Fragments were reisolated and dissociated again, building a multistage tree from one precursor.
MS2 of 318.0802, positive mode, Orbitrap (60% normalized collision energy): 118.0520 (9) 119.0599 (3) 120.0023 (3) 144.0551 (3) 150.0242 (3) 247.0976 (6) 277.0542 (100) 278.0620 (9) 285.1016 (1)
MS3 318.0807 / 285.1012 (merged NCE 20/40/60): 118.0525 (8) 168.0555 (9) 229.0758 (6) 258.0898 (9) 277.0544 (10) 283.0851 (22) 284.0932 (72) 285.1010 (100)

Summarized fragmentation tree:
C17H12N5S+, minus HS gives C17H11N5+
How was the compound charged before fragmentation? [M+H]+. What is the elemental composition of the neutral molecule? C17H11N5S. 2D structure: N#CCSc1nc2ccccc2c2nc(-c3ccccc3)nn12.
